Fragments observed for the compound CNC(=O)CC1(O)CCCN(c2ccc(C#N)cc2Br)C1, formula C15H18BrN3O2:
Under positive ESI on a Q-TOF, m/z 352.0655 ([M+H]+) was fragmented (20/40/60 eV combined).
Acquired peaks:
- >30%: 275.018 334.055
- 5-30%: 181.077 195.092 206.956 208.972 258.987 259.994 352.066
- <5%: 126.092 129.046 130.052 155.062 168.069 207.952 232.972
CCS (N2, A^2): 172.5
